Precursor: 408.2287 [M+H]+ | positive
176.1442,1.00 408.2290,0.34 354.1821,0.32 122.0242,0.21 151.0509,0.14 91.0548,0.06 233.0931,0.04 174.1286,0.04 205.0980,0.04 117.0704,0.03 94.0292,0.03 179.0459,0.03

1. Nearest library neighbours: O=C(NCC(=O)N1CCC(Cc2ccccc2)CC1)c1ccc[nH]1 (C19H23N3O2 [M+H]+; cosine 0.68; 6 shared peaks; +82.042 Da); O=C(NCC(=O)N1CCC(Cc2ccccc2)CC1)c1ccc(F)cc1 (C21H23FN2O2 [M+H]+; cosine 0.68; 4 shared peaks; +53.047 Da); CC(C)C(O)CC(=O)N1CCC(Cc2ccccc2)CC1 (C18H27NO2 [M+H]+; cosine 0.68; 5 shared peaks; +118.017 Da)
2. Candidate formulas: C17H34F4NO3P (+0.4 ppm), C24H29N3O3 (+1.3 ppm), C12H29F4N9S (+2.8 ppm), C14H30FN9O2S (-3.2 ppm), C16H34ClN7OS (-4.9 ppm); 62 CHNOPSFCl formulas within 10 ppm
3. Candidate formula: C24H29N3O3
4. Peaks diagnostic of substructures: 91.0548 = benzyl/tropylium
5. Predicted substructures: amide, benzene ring, pyridine, piperidine
6. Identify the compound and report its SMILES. O=C(NCC(=O)N1CCC(Cc2ccccc2)CC1)c1ccnc(OC2CCC2)c1
7. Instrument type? Bruker timsTOF Pro 2
8. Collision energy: 20/40/60 eV combined
9. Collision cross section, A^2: 218.9
